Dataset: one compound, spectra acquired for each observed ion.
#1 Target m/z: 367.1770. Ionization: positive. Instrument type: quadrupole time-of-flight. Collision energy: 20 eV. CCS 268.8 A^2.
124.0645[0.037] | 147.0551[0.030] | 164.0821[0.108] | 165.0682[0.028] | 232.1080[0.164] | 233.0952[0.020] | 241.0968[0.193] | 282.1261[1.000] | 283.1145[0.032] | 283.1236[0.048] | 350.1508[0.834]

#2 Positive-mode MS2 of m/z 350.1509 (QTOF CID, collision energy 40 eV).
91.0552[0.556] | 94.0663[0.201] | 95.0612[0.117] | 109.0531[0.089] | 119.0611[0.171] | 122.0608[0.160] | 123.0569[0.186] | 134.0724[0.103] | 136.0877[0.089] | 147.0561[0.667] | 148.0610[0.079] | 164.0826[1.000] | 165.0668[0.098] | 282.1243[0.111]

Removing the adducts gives 349.1432 from 367.1770 as [M+NH4]+, 349.1436 from 350.1509 as [M+H]+.
1. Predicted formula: C20H19N3O3
2. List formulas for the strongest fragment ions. from the [M+H]+ precursor, 164.0826 C8H10N3O+; 147.0561 C8H7N2O+; 123.0569 C6H7N2O+; 94.0663 C6H8N+; 91.0552 C7H7+
3. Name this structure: N-{4-[(5-cyclopropyl-1,2,4-oxadiazol-3-yl)methoxy]phenyl}-2-phenylacetamide
4. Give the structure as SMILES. O=C(Cc1ccccc1)Nc1ccc(OCc2noc(C3CC3)n2)cc1
